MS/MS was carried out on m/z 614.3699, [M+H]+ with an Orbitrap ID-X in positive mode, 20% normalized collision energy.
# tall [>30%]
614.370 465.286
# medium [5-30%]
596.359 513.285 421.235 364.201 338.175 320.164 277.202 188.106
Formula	C36H47N5O4
Fragments	596.359 C36H46N5O3+; 465.286 C27H37N4O3+; 277.202 C15H25N4O+
Class	Organic acids and derivatives > Carboxylic acids and derivatives > Amino acids, peptides, and analogues
Smiles	CC(C)(C)NC(=O)C1CN(Cc2cccnc2)CCN1CC(O)CC(Cc1ccccc1)C(=O)NC1c2ccccc2CC1O
Name	indinavir
